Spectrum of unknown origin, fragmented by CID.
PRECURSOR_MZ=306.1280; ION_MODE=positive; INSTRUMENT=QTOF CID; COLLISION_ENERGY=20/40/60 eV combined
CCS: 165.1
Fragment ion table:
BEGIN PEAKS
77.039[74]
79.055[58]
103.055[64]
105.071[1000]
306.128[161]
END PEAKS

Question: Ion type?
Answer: [M+H]+
Question: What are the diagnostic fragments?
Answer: 77.039 = phenyl
Question: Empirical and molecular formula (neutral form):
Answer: C15H19N3O2S
Question: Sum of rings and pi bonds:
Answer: 8
Question: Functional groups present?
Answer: thioether, benzene ring
Question: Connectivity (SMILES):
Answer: c1(C)ccccc1CSc1n[nH]c(=O)n1CC1CCCO1
Question: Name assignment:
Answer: 3-{[(2-methylphenyl)methyl]sulfanyl}-4-[(oxolan-2-yl)methyl]-4,5-dihydro-1H-1,2,4-triazol-5-one
